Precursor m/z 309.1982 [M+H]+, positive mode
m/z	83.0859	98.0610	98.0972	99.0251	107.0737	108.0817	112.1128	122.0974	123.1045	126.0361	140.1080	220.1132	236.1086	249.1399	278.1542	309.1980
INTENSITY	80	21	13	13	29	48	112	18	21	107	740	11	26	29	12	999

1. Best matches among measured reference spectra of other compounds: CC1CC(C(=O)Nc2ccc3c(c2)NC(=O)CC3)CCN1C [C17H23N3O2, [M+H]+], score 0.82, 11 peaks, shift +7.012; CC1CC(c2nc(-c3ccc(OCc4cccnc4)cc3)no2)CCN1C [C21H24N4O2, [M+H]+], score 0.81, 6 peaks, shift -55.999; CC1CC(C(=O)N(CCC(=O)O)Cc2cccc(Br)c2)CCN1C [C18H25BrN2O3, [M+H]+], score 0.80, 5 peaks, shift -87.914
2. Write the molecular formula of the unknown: C17H25FN2O2
3. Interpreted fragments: 140.1080 C8H14NO+; 126.0361 C6H5FNO+; 112.1128 C7H14N+; 83.0859 C6H11+
4. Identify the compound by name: (2S,4S)-N-[2-fluoro-4-(propan-2-yloxy)phenyl]-1,2-dimethylpiperidine-4-carboxamide
5. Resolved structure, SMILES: CC(C)Oc1ccc(NC(=O)C2CCN(C)C(C)C2)c(F)c1
6. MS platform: Bruker timsTOF Pro 2
7. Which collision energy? stepped 20/40/60 eV
8. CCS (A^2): 181.8
